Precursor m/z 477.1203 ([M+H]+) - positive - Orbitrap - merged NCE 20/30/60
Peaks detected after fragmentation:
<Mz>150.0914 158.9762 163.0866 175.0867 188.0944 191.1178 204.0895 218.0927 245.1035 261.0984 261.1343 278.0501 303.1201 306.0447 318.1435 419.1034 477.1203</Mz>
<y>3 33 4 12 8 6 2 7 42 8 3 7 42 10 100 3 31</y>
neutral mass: 476.1130
precursor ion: C21H23Cl2N6O3+
formula: C21H22Cl2N6O3
smiles: CCN(CC)c1ccc(C=NNC(=O)c2nonc2N)c(OCc2ccc(Cl)cc2Cl)c1
